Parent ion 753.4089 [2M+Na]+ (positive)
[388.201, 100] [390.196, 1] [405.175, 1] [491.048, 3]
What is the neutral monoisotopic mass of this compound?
365.2103
Molecular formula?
C22H27N3O2
Precursor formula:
C44H54N6NaO4+
Note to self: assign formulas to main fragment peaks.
388.201 C22H27N3NaO2+
Which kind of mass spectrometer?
Bruker timsTOF Pro 2
Collision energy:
20 eV
Collision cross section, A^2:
276.1
